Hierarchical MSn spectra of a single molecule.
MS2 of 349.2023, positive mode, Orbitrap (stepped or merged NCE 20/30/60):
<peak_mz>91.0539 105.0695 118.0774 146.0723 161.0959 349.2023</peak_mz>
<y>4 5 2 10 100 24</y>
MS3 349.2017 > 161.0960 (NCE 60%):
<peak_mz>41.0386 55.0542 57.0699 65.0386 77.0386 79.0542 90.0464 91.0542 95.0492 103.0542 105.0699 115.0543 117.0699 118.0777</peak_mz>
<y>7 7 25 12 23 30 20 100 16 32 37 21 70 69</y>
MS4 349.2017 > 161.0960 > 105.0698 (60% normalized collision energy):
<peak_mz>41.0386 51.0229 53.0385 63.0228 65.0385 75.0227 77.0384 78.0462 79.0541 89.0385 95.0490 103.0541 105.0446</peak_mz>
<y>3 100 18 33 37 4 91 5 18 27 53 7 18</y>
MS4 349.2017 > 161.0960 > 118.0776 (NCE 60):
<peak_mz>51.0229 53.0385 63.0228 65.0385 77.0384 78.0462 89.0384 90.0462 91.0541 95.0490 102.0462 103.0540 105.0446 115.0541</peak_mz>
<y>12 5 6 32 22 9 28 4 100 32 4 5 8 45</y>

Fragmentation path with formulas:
C21H25N4O+ -(C10H12N4)-> C11H13O+ -(C3H4O)-> C8H9+
C21H25N4O+ -(C10H12N4)-> C11H13O+ -(C2H3O)-> C9H10+
- Ion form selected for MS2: [M+H]+
- Proposed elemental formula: C21H24N4O
- Compound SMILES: c1(-c2nc(N)n(C(=O)c3ccc(C(C)(C)C)cc3)n2)ccc(C)c(C)c1
